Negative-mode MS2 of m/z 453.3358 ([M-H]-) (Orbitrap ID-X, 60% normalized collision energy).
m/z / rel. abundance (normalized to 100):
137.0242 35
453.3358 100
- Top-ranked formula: C30H46O3
- What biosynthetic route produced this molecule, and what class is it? Terpenoids > Triterpenoids > Lupane triterpenoids
- Which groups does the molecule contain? carboxylic acid, ketone, steroid-type tetracycle
- Connectivity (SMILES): C=C(C)C1CCC2(C(=O)O)CCC3(C)C(CCC4C5(C)CCC(=O)C(C)(C)C5CCC43C)C12
- Record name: Betulonic acid
- Reported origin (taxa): Viscum coloratum, Monteverdia cuzcoina, among others
